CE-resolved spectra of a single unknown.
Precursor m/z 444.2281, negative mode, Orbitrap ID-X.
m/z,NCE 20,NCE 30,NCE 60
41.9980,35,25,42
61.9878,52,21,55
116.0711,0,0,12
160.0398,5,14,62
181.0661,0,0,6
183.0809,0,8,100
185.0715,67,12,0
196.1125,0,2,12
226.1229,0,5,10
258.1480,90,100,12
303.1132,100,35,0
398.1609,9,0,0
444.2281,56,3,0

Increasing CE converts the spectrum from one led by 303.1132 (C19H15N2O2-) to one led by 183.0809 (C13H11O-).
{"adduct": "[M-H]-", "formula": "C27H31N3O3", "class": "Isoquinolines and derivatives / Isoquinolones and derivatives", "smiles": "COCCN1C(=O)c2ccccc2C(C(=O)NCCc2c[nH]c3ccccc23)C12CCCC2"}
